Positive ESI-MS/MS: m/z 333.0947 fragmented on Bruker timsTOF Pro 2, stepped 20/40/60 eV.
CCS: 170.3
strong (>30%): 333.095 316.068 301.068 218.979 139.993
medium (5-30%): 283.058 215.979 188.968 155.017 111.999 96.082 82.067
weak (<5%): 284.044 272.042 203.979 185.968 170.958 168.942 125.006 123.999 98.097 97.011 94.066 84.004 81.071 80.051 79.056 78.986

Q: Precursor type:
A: [M+H]+
Q: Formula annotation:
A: C13H20N2O4S2
Q: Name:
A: methyl 3-{[4-(aminomethyl)piperidin-1-yl]sulfonyl}-4-methylthiophene-2-carboxylate
Q: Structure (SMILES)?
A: COC(=O)c1scc(C)c1S(=O)(=O)N1CCC(CN)CC1
